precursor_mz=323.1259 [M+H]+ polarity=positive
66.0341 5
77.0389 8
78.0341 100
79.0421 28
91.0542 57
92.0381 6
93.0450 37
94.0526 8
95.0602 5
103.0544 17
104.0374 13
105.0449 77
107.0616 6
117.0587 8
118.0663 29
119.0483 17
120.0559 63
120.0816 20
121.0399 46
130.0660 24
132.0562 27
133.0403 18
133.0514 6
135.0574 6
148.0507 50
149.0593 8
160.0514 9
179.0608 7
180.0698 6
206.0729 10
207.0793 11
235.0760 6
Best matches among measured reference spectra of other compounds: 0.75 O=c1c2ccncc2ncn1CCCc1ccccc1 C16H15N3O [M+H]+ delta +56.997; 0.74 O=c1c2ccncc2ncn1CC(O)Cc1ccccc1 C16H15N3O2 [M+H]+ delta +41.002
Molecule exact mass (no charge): 322.1178
State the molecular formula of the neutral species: C16H14N6O2
Determine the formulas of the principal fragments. 148.0507 C7H6N3O+; 121.0399 C6H5N2O+; 120.0559 C6H6N3+; 105.0449 C6H5N2+; 93.0450 C5H5N2+; 91.0542 C7H7+; 79.0421 C5H5N+; 78.0341 C5H4N+
Calculate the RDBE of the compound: 13
Annotation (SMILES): c1cncc(NC(=O)c2cn(-c3cccc(C)c3)nn2)c1C(N)=O
MS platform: Bruker timsTOF Pro 2
Energy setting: 60 eV
CCS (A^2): 185.4
